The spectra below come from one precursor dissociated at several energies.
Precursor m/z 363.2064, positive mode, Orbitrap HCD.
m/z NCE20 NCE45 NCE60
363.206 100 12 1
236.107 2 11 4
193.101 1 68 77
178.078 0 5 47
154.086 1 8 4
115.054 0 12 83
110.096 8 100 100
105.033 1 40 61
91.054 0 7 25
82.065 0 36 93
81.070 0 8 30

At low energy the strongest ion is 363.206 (C23H27N2O2+), but at high energy 110.096 (C7H12N+) outgrows it.
1. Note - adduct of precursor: [M+H]+
2. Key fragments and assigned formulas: 236.107 C16H14NO+; 193.101 C15H13+; 178.078 C14H10+; 115.054 C9H7+; 110.096 C7H12N+; 91.054 C7H7+; 82.065 C5H8N+; 81.070 C6H9+
3. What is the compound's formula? C23H26N2O2
4. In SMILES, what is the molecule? c12ccccc1CCN(C(=O)OC1CN3CCC1CC3)C2c1ccccc1
5. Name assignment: Solifenacin
